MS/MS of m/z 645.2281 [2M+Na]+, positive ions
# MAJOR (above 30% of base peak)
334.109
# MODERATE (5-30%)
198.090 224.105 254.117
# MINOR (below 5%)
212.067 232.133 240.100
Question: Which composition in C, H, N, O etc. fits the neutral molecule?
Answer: C15H21NO4S
Question: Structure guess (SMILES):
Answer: COc1ccc(C)c2c1N(C(=O)C(C)S(C)(=O)=O)CCC2
Question: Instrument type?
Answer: Bruker timsTOF Pro 2
Question: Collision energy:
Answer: 60 eV
Question: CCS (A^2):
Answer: 248.8
